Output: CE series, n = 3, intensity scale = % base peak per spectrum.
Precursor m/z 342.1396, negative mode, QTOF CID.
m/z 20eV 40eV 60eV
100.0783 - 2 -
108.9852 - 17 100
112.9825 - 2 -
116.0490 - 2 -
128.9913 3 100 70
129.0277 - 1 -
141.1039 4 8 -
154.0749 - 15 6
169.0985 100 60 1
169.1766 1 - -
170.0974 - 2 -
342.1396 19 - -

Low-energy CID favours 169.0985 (C8H13N2O2-), whereas high-energy CID favours 108.9852 (C6H2Cl-).
Selected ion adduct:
[M-H]-
Base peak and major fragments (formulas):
169.0985 C8H13N2O2-, 128.9913 C6H3ClF-, 108.9852 C6H2Cl-
Write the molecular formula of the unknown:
C16H23ClFN3O2
Give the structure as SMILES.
CCC(C)NC(=O)C(C)NC(=O)N(C)Cc1ccc(Cl)c(F)c1
